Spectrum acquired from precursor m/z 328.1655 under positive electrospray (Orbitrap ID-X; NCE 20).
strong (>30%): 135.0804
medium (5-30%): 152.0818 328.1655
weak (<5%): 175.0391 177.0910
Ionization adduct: [M+H]+. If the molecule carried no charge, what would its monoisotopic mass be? 327.1583. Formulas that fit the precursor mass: C18H21N3O3 (-0.2 ppm), C9H23FN7O3P (-0.5 ppm), C15H22FN3O4 (-3.7 ppm); 17 CHNOPSFCl formulas within 5 ppm. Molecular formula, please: C18H21N3O3. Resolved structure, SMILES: c1ccc(C(C)Cc2nc(-c3coc(CCC)n3)no2)c(OC)c1.
